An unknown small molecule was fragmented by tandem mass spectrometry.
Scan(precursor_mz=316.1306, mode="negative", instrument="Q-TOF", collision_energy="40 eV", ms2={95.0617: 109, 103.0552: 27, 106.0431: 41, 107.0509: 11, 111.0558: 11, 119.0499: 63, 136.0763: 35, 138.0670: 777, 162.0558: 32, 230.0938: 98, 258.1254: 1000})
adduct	[M-H]-
neutral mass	317.1376
precursor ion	C16H18N3O4-
fragments	258.1254 C14H16N3O2-, 230.0938 C12H12N3O2-, 138.0670 C6H8N3O-, 119.0499 C8H7O-, 95.0617 C5H7N2-
formula	C16H19N3O4
rdbe	9
groups	carboxylic acid; amide; benzene ring; pyrazole
smiles	CCn1cc(C(=O)NCCc2ccc(OCC(=O)O)cc2)cn1
name	2-(4-{2-[(1-ethyl-1H-pyrazol-4-yl)formamido]ethyl}phenoxy)acetic acid
